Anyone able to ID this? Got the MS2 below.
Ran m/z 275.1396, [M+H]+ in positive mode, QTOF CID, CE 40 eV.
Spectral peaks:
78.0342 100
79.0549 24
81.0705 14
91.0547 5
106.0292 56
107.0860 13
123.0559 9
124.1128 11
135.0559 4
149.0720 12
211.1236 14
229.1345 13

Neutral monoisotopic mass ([M+H]+): 275.1396 - 1.0073 = 274.1323 Da
18 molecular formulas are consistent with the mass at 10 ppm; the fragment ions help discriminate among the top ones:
C8H18N8OS -0.4 ppm, 90%
C15H18N2O3 +2.1 ppm, 100%
C9H19N6O2P +5.9 ppm, 90%
C8H15FN8O2 +7.7 ppm, 90%
The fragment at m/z 211.1236 argues against C8H18N8OS, since only C15H18N2O3 gives a fit, namely C14H15N2+.
On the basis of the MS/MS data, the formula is C15H18N2O3 (+2.1 ppm; 8 rings and double bonds).
Working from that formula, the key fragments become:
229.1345 C14H17N2O+, loss of formic acid (or H2O + CO) (CH2O2)
211.1236 C14H15N2+, loss of CH4O3
107.0860 C8H11+, loss of C7H8N2O3
106.0292 C6H4NO+, loss of C9H15NO2
81.0705 C6H9+, loss of C9H10N2O3
79.0549 C6H7+, loss of C9H12N2O3
78.0342 C5H4N+, loss of C10H15NO3
Correct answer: O=C(O)C1CC2CCCCC2N1C(=O)c1ccccn1 with formula C15H18N2O3
